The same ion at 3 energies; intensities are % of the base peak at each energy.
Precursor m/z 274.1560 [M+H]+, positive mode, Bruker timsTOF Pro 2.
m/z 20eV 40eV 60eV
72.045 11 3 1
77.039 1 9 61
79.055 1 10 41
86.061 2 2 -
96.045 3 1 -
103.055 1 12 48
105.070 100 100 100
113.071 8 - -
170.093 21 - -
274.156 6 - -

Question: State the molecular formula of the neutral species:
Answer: C15H19N3O2
Question: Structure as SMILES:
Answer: Cc1noc(C)c1NC(=O)N(C)C(C)c1ccccc1
